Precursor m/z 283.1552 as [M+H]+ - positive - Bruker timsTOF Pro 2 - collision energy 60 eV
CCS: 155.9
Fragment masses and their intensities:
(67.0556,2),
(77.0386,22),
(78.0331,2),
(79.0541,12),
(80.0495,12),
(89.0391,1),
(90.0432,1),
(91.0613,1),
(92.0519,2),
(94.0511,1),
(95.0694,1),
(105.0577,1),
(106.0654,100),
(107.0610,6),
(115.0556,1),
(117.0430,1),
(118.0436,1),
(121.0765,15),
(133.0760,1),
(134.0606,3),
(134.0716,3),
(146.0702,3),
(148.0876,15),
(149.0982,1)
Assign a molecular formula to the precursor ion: C16H19N4O+. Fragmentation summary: 148.0876 C8H10N3+, 121.0765 C7H9N2+, 106.0654 C7H8N+, 79.0541 C6H7+, 77.0386 C6H5+. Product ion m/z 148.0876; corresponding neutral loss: C8H9NO. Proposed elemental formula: C16H18N4O. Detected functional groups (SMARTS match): amide, tertiary amine, benzene ring, pyrimidine. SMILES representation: Cc1ncc2c(n1)CN(Cc1ccc(C(N)=O)cc1)CC2.
